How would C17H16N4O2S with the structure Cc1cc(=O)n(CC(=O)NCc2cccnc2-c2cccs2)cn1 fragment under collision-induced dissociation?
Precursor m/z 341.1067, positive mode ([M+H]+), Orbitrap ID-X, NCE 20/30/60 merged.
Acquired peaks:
mz 55.0178 abund 38; mz 123.0551 abund 19; mz 130.0651 abund 18; mz 151.0500 abund 100; mz 173.0295 abund 17; mz 174.0372 abund 55; mz 191.0637 abund 35; mz 341.1062 abund 44
